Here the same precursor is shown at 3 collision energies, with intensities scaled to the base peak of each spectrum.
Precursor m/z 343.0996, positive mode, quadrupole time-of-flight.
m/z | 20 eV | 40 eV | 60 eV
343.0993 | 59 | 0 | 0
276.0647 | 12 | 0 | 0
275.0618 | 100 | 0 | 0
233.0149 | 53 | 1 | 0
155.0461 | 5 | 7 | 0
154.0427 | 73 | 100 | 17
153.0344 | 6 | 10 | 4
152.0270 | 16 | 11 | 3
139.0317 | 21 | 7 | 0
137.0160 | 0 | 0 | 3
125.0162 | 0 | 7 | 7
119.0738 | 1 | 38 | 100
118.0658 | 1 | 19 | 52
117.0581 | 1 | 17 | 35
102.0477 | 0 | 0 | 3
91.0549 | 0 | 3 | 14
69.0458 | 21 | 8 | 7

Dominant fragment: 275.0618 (C11H16ClN2O2S+) at low energy, 119.0738 (C8H9N+) at high energy.
{"adduct": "[M+H]+", "formula": "C14H19ClN4O2S", "smiles": "CC(C)NS(=O)(=O)NCC(c1ccc(Cl)cc1)n1ccnc1"}
